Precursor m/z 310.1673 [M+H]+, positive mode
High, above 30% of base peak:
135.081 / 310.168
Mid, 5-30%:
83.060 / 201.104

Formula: C17H19N5O
Smiles: COc1cccc(CCNc2cc(-n3ccnc3C)ncn2)c1
Instrument: Orbitrap ID-X
Collision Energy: NCE 45%
